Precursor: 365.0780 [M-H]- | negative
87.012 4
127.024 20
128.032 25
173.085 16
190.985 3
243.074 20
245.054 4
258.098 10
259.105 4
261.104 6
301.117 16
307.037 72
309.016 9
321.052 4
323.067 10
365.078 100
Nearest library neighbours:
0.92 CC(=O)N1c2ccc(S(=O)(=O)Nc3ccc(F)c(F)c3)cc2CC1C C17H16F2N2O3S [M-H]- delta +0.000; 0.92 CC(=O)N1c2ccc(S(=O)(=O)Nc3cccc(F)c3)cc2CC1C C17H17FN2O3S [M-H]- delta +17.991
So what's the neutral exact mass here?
366.0850
Which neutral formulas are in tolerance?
C17H16F2N2O3S (+0.8 ppm), C10H21Cl2FN4O5 (-5.5 ppm), C14H20FO8P (-7.4 ppm); 150 CHNOPSFCl formulas within 10 ppm
Molecular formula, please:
C17H16F2N2O3S
What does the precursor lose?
C2H2O (ketene) to 323.067
Which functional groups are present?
amide, aniline nitrogen, sulfonamide, benzene ring, aryl fluoride
In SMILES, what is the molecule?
CC(=O)N1c2ccc(S(=O)(=O)Nc3cc(F)cc(F)c3)cc2CC1C
Which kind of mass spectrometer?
Bruker timsTOF Pro 2
Energy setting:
40 eV
CCS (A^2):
183.9
